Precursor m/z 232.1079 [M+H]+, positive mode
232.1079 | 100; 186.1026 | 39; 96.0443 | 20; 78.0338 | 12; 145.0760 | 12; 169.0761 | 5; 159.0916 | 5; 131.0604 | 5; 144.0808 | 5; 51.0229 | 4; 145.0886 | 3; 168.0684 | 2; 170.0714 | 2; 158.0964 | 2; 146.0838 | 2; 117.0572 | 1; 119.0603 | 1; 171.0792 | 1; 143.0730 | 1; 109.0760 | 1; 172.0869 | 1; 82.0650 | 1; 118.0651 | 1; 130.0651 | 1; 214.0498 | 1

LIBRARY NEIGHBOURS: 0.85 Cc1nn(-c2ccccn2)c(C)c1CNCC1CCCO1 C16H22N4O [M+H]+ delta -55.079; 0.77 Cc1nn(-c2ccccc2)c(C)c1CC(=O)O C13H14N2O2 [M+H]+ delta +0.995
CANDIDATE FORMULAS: C12H13N3O2 (-0.7 ppm), C9H17ClF3N (+2.0 ppm), C7H16F3N3S (-4.7 ppm); 5 CHNOPSFCl formulas within 5 ppm
FORMULA: C12H13N3O2
FRAGMENTS: 186.1026 C11H12N3+; 169.0761 C11H9N2+; 78.0338 C5H4N+
SMILES: Cc1nn(-c2ccccn2)c(C)c1CC(=O)O
INSTRUMENT: Orbitrap ID-X
COLLISION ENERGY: merged NCE 20/45/60
